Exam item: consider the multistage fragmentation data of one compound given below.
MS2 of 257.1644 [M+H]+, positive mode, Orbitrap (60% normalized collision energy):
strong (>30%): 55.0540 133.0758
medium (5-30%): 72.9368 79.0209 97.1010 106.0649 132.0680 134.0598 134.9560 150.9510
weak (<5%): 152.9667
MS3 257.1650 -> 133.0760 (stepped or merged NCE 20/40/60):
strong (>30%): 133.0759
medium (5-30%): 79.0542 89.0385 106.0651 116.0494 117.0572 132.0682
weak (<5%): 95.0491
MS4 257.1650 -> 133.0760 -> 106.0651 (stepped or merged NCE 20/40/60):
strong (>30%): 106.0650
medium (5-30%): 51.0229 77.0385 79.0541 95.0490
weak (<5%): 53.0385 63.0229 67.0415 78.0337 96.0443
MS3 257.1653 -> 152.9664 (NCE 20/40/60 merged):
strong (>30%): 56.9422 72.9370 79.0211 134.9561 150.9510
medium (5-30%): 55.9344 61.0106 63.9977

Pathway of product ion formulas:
C16H21N2O+ -(C8H12O)-> C8H9N2+ -(CHN)-> C7H8N+
Which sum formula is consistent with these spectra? C16H20N2O. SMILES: O=C(CC1CCCCC1)Nc1cccc2[nH]ccc12.
